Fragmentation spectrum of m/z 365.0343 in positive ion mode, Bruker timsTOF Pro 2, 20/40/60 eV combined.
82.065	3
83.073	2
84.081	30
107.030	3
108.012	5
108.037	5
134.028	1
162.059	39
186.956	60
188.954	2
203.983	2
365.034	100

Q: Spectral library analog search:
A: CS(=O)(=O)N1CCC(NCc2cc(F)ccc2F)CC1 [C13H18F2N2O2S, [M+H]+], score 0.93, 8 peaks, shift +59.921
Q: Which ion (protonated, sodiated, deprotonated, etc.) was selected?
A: [M+H]+
Q: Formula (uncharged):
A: C13H18BrFN2O2S
Q: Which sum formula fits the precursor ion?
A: C13H19BrFN2O2S+
Q: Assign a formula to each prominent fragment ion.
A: 186.956 C7H5BrF+; 162.059 C6H12NO2S+; 108.037 C7H5F+; 108.012 C2H6NO2S+; 84.081 C5H10N+
Q: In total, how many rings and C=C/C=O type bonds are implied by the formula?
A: 5
Q: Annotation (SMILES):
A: CS(=O)(=O)N1CCC(NCc2cc(Br)ccc2F)CC1
